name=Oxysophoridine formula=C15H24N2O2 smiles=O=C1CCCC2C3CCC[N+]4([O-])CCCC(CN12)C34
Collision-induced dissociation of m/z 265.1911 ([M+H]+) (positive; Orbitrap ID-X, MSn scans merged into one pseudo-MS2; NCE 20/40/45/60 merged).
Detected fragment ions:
(136.1119, 36) <C9H14N+>
(150.1276, 26) <C10H16N+>
(160.1119, 10) <C11H14N+>
(175.1229, 18) <C11H15N2+>
(177.1385, 33) <C11H17N2+>
(205.1335, 49) <C12H17N2O+>
(247.1804, 64) <C15H23N2O+>
(265.1909, 100) <C15H25N2O2+>
